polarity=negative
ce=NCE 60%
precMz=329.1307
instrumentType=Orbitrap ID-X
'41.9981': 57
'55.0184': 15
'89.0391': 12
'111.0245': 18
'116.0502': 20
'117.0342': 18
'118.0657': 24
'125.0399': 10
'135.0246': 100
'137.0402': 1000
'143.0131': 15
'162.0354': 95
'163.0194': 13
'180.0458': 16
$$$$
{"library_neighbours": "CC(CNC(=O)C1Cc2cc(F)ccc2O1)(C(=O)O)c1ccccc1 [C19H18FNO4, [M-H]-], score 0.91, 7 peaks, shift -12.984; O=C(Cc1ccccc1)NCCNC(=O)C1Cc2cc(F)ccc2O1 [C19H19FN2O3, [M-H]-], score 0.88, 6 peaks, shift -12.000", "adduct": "[M-H]-", "candidate_formulas": "C18H19FN2O3 (0.0 ppm), C11H25ClFN4O2P (-2.4 ppm), C15H20F2N2O4 (-3.4 ppm), C13H19F5N2O2 (+4.0 ppm), C16H24FO4P (-5.0 ppm); 30 CHNOPSFCl formulas within 5 ppm", "formula": "C18H19FN2O3", "fragments": "135.0246 C8H4FO-; 41.9981 CNO-", "rdbe": "10", "smiles": "O=C(NCC(CO)Cc1cccnc1)C1Cc2cc(F)ccc2O1"}
